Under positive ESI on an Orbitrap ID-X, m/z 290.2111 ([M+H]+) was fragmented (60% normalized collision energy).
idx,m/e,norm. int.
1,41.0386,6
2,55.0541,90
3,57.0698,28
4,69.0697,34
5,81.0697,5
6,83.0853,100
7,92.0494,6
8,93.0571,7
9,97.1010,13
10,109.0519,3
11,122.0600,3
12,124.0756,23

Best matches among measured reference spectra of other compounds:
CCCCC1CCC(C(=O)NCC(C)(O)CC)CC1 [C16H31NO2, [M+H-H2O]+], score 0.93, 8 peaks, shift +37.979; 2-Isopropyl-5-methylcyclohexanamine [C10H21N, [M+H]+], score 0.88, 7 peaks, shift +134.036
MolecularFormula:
C18H27NO2
Exercise: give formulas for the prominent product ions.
124.0756 C7H10NO+; 83.0853 C6H11+; 69.0697 C5H9+; 57.0698 C4H9+; 55.0541 C4H7+
What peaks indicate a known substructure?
57.0698 = butyl cation
Top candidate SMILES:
COc1ccc(NC(=O)C2CC(C)CCC2C(C)C)cc1
